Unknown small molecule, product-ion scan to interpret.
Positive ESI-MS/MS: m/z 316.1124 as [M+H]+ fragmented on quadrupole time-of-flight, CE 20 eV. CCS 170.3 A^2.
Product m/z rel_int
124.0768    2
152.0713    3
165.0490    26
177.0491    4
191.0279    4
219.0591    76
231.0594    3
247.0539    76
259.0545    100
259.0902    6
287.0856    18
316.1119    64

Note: [M+H]+ assumed; M = 316.1124 - 1.0073 = 315.1051 Da.
Accurate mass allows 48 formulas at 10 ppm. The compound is C16H17N3O2S (+3.1 ppm, 10 rings plus double bonds).
Product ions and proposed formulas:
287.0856 C15H15N2O2S+, loss of CH3N
259.0902 C14H15N2OS+, loss of C2H3NO
259.0545 C13H11N2O2S+, loss of C3H7N
247.0539 C12H11N2O2S+, loss of C4H7N
219.0591 C11H11N2OS+, loss of C5H7NO
191.0279 C9H7N2OS+, loss of C7H11NO
177.0491 C9H9N2S+, loss of C7H9NO2
165.0490 C8H9N2S+, loss of C8H9NO2
152.0713 C8H10NO2+, loss of C8H8N2S
Everything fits Cn1c(=NC(=O)C2CC(=O)N(C3CC3)C2)sc2ccccc21, a C16H17N3O2S molecule.
